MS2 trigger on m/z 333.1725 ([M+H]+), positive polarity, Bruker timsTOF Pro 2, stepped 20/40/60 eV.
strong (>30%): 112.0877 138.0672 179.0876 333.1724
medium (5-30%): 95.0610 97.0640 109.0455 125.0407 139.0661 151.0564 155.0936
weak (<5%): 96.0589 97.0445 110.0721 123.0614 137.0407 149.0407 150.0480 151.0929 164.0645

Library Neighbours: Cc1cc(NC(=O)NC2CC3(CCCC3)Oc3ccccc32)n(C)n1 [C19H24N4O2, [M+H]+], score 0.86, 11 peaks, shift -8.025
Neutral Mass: 332.1649
Candidate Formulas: C9H23ClF2N8O (+0.2 ppm), C17H21FN4O2 (+1.1 ppm), C20H20N4O (+4.6 ppm); 41 CHNOPSFCl formulas within 10 ppm
Formula: C17H21FN4O2
Precursor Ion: C17H22FN4O2+
Fragments: 179.0876 C11H12FO+; 125.0407 C7H6FO+; 112.0877 C5H10N3+
Diagnostic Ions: 109.0455 = fluorobenzyl
Smiles: Cc1cc(NC(=O)NC2CC(C)(C)Oc3cc(F)ccc32)n(C)n1
